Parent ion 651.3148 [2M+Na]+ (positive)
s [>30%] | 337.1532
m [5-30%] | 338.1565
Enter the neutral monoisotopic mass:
314.1630
MolecularFormula:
C18H22N2O3
Composition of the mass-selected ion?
C36H44N4NaO6+
Fragment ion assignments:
337.1532 C18H22N2NaO3+
Which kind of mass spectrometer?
Bruker timsTOF Pro 2
Energy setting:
40 eV
Collision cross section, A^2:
261.8
